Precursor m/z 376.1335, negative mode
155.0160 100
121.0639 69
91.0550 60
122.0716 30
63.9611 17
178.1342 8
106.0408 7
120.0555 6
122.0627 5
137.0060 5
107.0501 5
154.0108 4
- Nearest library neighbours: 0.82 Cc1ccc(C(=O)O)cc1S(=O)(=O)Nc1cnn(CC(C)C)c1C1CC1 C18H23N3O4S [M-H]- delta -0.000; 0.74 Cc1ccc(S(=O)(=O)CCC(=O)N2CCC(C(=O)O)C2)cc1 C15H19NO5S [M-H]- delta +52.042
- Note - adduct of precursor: [M-H]-
- Determine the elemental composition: C18H23N3O4S
- What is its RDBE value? 9
- Candidate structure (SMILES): N(c1cnn(CC(C)C)c1C1CC1)S(=O)(=O)c1ccc(C)c(C(=O)O)c1
- MS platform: Bruker timsTOF Pro 2
- Collision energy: 60 eV
- CCS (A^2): 193.0
